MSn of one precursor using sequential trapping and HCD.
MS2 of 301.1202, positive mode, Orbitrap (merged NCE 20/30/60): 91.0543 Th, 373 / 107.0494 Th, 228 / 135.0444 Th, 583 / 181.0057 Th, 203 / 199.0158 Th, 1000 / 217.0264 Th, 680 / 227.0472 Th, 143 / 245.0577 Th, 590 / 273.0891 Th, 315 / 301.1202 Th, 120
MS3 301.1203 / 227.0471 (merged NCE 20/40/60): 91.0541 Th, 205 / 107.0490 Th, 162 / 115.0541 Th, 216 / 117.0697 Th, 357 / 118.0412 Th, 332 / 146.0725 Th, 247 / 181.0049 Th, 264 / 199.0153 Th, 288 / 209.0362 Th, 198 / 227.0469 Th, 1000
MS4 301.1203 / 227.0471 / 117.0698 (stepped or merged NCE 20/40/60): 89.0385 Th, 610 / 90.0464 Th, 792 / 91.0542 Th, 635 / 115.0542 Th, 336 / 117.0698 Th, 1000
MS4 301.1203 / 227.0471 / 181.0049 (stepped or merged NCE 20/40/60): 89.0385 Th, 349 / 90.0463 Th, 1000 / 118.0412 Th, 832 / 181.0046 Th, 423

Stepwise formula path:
C14H22O5P+, minus C4H10O gives C10H12O4P+, minus CH3O4P gives C9H9+
C14H22O5P+, minus C4H10O gives C10H12O4P+, minus C2H6O gives C8H6O3P+
- Determine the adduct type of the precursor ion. [M+H]+
- Give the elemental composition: C14H21O5P
- Which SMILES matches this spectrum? CCOC(=O)c1ccc(CP(=O)(OCC)OCC)cc1
